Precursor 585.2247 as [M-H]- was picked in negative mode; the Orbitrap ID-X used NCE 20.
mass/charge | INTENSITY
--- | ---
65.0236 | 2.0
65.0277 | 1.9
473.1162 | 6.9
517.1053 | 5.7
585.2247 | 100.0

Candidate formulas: C23H40F5O9P (-1.8 ppm), C27H40F5O4PS (+2.5 ppm), C31H31FN6O5 (-3.4 ppm), C29H36ClFN6O2S (+4.6 ppm), C25H41ClF2N2O7S (+4.9 ppm); 307 CHNOPSFCl formulas within 5 ppm. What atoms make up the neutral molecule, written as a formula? C31H31FN6O5. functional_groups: amide; tertiary amine; benzene ring; pyridine; morpholine; aryl fluoride. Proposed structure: O=C(NCCN1CCOCC1)c1cc2c(Oc3ccc(NC(=O)C4(C(=O)Nc5ccc(F)cc5)CC4)cc3)ccnc2[nH]1. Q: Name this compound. Tyrosine kinase inhibitor.
